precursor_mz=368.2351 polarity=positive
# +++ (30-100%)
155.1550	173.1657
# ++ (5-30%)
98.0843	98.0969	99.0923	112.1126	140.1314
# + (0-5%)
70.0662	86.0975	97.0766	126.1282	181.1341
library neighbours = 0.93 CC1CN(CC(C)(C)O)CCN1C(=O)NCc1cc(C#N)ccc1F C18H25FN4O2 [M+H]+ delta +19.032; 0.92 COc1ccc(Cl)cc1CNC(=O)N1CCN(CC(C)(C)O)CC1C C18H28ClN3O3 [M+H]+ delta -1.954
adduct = [M+H]+
formula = C19H30FN3O3
fragments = 173.1657 C9H21N2O+, 155.1550 C9H19N2+, 140.1314 C8H16N2+, 112.1126 C7H14N+, 99.0923 C5H11N2+, 98.0969 C6H12N+, 98.0843 C5H10N2+, 97.0766 C5H9N2+
smiles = COc1ccc(CCNC(=O)N2CCN(CC(C)(C)O)CC2C)cc1F
instrument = Bruker timsTOF Pro 2
collision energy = 40 eV
ccs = 179.0
